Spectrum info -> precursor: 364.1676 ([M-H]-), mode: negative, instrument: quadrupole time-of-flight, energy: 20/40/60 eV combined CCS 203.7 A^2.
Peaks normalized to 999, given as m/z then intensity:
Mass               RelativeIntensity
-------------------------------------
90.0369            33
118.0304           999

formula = C21H23N3O3
smiles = COc1ccc(NC(=O)C2CCCN2CCOc2cccc(C#N)c2)cc1
